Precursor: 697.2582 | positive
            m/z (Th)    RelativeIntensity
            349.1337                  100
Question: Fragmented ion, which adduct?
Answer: [2M+H]+
Question: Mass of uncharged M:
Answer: 348.1256
Question: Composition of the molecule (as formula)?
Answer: C16H20N4O3S
Question: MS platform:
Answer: Bruker timsTOF Pro 2
Question: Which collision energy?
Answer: 40 eV
Question: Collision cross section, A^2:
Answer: 243.8
